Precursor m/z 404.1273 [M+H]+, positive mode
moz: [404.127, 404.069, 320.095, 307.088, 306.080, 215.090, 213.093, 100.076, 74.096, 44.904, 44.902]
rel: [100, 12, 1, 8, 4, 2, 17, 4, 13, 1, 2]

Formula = C22H18ClN5O
Precursor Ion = C22H19ClN5O+
Fragments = 306.080 C18H13ClN3+
Smiles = Cc1nnc(CC2C=C(c3ccc(Cl)cc3)c3ccccc3-n3c(C)nnc32)o1
Name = BET-BAY 002
Instrument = Orbitrap ID-X
Collision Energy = NCE 20%
